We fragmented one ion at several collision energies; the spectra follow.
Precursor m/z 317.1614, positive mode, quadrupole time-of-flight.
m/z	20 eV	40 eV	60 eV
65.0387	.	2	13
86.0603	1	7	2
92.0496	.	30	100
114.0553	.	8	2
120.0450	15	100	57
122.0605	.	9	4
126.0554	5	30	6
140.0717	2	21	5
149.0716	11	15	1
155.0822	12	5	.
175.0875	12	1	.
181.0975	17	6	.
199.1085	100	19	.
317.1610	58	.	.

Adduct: [M+H]+
Formula: C16H20N4O3
Smiles: CNC(=O)C1CC(=O)N(C2CN(C(=O)c3cnccc3C)C2)C1
Name: N-methyl-1-[1-(4-methylpyridine-3-carbonyl)azetidin-3-yl]-5-oxopyrrolidine-3-carboxamide
